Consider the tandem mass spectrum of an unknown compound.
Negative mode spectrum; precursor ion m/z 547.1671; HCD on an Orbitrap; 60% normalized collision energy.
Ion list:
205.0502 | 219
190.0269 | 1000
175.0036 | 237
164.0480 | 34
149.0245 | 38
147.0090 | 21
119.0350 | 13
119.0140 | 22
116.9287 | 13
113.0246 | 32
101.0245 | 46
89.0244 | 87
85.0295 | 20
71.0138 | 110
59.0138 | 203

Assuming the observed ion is [M-H]-, M is 547.1671 + 1.0073 = 548.1744 Da.
Considering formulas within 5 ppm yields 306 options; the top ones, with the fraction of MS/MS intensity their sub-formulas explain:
C26H35Cl2FO7 0.0 ppm, 99%
C23H23F3N8O5 0.0 ppm, 99%
C18H29N8O10P -0.1 ppm, 99%
C23H32O15 +0.5 ppm, 99%
Tied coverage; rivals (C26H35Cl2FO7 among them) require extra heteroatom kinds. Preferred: C23H32O15, +0.5 ppm, RDBE 8.
Proposed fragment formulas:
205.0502 C11H9O4-, loss of C12H22O11
190.0269 C10H6O4-, loss of C13H25O11
164.0480 C9H8O3-, loss of C14H23O12
101.0245 C4H5O3-, loss of C19H26O12
89.0244 C3H5O3-, loss of C20H26O12
71.0138 C3H3O2-, loss of C20H28O13
59.0138 C2H3O2-, loss of C21H28O13; acetate or sugar cross-ring ion
Annotated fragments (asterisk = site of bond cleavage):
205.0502 *C(=O)C=Cc1cc(OC)c(O)c(OC)c1
101.0245 *C(O)C(O)C(*)CO
71.0138 *C=CC(=O)O*
The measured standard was Sibiricose A6 (C23H32O15), SMILES COc1cc(C=CC(=O)OC2C(O)C(CO)OC2(CO)OC2OC(CO)C(O)C(O)C2O)cc(OC)c1O.
Stereochemistry: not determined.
